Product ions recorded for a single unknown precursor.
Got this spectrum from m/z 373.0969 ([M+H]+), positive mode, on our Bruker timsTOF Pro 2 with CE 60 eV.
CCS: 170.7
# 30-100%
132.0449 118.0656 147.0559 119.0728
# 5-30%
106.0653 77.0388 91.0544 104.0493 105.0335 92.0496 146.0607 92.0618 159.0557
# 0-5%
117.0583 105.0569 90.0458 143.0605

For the [M+H]+ case the neutral comes to 373.0969 - 1.0073 = 372.0896 Da.
Elemental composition C17H16N4O4S (+1.1 ppm, RDBE 12), picked from 148 formulas within 10 ppm.
Annotated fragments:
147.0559 C8H7N2O+, loss of C9H10N2O3S
132.0449 C8H6NO+, loss of C9H11N3O3S
119.0728 C8H9N+, loss of C9H8N3O4S
118.0656 C8H8N+, loss of C9H9N3O4S
106.0653 C7H8N+, loss of C10H9N3O4S
91.0544 C7H7+, loss of C10H10N4O4S; benzyl/tropylium
77.0388 C6H5+, loss of C11H12N4O4S; phenyl
This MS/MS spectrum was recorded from NS(=O)(=O)Cc1ccc(NC(=O)Cn2ncc(=O)c3ccccc32)cc1, which has the formula C17H16N4O4S.
